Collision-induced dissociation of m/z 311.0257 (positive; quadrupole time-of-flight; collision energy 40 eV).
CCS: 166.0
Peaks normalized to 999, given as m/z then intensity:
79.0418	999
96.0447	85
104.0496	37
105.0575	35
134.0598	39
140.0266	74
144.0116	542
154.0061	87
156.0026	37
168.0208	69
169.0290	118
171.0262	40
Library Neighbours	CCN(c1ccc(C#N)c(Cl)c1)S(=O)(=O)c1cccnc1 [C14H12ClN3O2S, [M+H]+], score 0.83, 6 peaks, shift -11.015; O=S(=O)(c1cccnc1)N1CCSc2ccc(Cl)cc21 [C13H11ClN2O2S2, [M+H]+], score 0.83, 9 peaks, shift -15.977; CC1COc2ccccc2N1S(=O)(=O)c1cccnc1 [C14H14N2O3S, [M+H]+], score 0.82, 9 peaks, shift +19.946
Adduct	[M+H]+
Neutral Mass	310.0179
Formula	C13H11ClN2O3S
Precursor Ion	C13H12ClN2O3S+
Smiles	O=S(=O)(c1cccnc1)N1CCOc2ccc(Cl)cc21
